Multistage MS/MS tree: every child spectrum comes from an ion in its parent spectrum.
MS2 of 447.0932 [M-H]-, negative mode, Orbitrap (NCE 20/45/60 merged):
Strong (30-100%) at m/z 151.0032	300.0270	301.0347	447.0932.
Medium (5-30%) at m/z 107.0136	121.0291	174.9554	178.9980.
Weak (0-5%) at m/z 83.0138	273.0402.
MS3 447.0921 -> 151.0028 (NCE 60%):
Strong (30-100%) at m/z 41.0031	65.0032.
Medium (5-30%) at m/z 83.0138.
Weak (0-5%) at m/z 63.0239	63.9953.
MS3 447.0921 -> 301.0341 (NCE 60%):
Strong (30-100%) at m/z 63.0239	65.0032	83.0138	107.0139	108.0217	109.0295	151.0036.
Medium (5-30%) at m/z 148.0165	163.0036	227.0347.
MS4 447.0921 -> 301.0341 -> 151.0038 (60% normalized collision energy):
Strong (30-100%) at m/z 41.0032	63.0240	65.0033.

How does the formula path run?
C21H19O11- -(C6H10O4)-> C15H9O7-
So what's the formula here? C21H20O11
Which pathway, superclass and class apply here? Shikimates and Phenylpropanoids / Flavonoids / Flavonols
Predicted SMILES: CC1OC(Oc2cc(O)c3c(=O)c(O)c(-c4ccc(O)c(O)c4)oc3c2)C(O)C(O)C1O
Compound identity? Vincetoxicoside B
